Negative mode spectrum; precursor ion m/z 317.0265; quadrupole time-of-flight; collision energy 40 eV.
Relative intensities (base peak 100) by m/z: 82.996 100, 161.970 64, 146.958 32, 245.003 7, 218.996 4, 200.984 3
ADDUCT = [M-H]-
FORMULA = C11H14N2O5S2
GROUPS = carboxylic acid; amide; sulfonamide; thiophene
SMILES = O=C(CNS(=O)(=O)c1cccs1)NC1CC(C(=O)O)C1
